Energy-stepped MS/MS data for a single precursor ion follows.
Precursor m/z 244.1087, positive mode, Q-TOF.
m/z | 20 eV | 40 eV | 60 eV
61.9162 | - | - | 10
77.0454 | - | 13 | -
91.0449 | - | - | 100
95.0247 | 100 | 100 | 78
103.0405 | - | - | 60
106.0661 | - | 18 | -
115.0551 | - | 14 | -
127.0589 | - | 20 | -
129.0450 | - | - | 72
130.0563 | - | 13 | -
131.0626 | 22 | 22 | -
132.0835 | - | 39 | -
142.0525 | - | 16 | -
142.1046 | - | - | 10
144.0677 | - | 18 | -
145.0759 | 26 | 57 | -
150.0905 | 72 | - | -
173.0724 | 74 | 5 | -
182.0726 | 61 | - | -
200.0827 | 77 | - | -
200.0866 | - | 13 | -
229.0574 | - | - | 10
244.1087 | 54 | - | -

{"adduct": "[M+H-H2O]+", "formula": "C13H15N3O3", "smiles": "CCOc1ccc(NC(=O)c2cc[nH]n2)cc1CO"}
